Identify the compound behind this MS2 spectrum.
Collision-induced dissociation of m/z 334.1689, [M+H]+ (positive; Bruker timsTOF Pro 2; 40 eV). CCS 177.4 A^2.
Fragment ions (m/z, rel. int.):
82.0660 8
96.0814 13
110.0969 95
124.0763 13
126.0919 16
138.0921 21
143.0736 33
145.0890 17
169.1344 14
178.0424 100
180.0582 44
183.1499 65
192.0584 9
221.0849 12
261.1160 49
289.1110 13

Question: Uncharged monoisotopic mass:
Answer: 333.1608
Question: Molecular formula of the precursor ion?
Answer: C18H25ClN3O+
Question: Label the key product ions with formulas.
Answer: 183.1499 C10H19N2O+, 178.0424 C10H9ClN+, 110.0969 C7H12N+
Question: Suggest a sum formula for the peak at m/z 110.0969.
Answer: C7H12N+
Question: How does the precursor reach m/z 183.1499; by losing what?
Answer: C8H6ClN
Question: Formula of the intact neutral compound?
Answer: C18H24ClN3O
Question: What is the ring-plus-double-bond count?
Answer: 8
Question: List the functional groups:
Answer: amide, tertiary amine, benzene ring, indole, piperidine, aryl chloride
Question: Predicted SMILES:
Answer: C(=O)(NCC)C1CCCN(CCn2ccc3cc(Cl)ccc32)C1
Question: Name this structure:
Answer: 1-[2-(5-chloro-1H-indol-1-yl)ethyl]-N-ethylpiperidine-3-carboxamide
